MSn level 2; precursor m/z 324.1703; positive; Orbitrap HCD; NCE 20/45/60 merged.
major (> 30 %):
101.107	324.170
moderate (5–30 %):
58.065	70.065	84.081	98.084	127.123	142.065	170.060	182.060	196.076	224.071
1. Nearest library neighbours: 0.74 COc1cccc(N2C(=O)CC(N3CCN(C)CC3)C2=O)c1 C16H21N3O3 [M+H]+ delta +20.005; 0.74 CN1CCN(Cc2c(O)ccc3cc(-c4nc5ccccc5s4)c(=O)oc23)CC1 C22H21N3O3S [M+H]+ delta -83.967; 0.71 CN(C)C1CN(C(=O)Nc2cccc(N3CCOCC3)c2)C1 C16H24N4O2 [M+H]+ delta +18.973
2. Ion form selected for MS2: [M+H]+
3. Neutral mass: 323.1634
4. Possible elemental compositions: C9H19F2N9O2 (+0.1 ppm), C11H22F5N3O2 (-0.6 ppm), C19H21N3O2 (-1.1 ppm); 14 CHNOPSFCl formulas within 5 ppm
5. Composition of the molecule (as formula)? C19H21N3O2
6. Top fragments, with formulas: 224.071 C14H10NO2+; 127.123 C7H15N2+; 101.107 C5H13N2+; 98.084 C5H10N2+; 58.065 C3H8N+
7. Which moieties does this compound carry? imide; tertiary amine; benzene ring; piperazine
8. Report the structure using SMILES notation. N1(c2cccc3ccccc23)C(=O)CC(N2CCN(C)CC2)C1=O
